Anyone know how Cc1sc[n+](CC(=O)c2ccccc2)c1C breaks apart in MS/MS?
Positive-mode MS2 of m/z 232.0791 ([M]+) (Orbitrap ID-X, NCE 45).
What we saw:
232.0794 (195, C13H14NOS+), 127.0447 (164, C6H9NS+), 119.0489 (81, C8H7O+), 114.0369 (29, C5H8NS+), 105.0331 (57, C7H5O+), 91.0539 (999, C7H7+), 68.0491 (40)
